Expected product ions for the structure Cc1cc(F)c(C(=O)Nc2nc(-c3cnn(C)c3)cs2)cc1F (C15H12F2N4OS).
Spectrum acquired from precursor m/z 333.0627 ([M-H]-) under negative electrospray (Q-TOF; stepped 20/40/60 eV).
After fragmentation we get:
tall, > 30 %: 333.0627 [C15H11F2N4OS-] 107.0306 [C7H4F-]
medium, 5–30 %: 313.0567 [C15H10FN4OS-] 195.0375 137.0181 127.0368 [C7H5F2-]
short, ≤ 5 %: 205.0194 [C8H5N4OS-] 87.0240 [C7H3-]
